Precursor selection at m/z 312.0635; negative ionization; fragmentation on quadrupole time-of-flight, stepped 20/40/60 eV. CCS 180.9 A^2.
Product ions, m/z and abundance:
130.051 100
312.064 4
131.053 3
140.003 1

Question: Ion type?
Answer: [M-H]-
Question: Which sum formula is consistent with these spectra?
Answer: C14H16ClNO5
Question: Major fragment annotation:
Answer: 130.051 C5H8NO3-
Question: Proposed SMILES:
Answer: COc1ccc(Cl)cc1CC(=O)N1CCOC(C(=O)O)C1
